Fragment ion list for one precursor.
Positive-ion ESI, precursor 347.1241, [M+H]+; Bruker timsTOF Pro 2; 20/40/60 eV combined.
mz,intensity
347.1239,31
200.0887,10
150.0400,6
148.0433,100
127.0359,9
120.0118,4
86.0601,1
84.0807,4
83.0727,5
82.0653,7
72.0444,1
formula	C15H20F2N2O3S
groups	amide, tertiary amine, benzene ring, aryl fluoride
name	N-[(2,4-difluorophenyl)methyl]-N-methyl-2-(4-methyl-1,1-dioxo-1lambda6-thiomorpholin-3-yl)acetamide
smiles	CN(Cc1ccc(F)cc1F)C(=O)CC1CS(=O)(=O)CCN1C
